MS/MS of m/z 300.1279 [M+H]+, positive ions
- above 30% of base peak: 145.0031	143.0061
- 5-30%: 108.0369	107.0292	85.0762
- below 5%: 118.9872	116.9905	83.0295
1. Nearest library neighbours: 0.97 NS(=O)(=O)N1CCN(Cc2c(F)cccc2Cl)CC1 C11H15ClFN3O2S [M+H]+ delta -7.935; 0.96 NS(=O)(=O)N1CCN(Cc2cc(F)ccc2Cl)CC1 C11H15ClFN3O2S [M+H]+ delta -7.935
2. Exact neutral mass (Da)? 299.1201
3. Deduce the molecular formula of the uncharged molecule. C14H19ClFN3O
4. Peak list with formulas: 143.0061 C7H5ClF+; 108.0369 C7H5F+; 107.0292 C7H4F+
5. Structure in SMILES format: NCCC(=O)N1CCN(Cc2c(F)cccc2Cl)CC1
6. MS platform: Bruker timsTOF Pro 2
7. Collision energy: 60 eV
8. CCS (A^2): 173.2
